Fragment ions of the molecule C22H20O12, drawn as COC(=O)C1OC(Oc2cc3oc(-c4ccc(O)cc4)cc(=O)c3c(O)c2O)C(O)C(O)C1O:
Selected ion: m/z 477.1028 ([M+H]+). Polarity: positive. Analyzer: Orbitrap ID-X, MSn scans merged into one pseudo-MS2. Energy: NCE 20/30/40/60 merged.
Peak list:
m/z = 85.0281 ab = 20 id = C4H5O2+
m/z = 91.0542 ab = 66
m/z = 95.0127 ab = 75 id = C5H3O2+
m/z = 119.0491 ab = 147
m/z = 121.0283 ab = 47
m/z = 123.0076 ab = 316 id = C6H3O3+
m/z = 169.0131 ab = 80 id = C7H5O5+
m/z = 173.0442 ab = 21 id = C7H9O5+
m/z = 269.0445 ab = 53 id = C15H9O5+
m/z = 287.0551 ab = 999 id = C15H11O6+
m/z = 477.1031 ab = 26 id = C22H21O12+
